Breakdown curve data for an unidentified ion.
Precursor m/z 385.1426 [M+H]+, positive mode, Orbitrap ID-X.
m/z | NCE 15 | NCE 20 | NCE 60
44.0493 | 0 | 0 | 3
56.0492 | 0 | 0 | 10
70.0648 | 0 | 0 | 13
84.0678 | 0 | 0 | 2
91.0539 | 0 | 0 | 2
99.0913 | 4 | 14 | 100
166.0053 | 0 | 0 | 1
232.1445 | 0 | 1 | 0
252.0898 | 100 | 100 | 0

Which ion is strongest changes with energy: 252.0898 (C12H15ClN3O+) at the low end, 99.0913 (C5H11N2+) at the high end.
Composition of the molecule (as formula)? C20H21ClN4O2
SMILES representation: c1c(Cl)ccc2oc(CN3CCN(C(=O)NCc4ccccc4)CC3)nc12
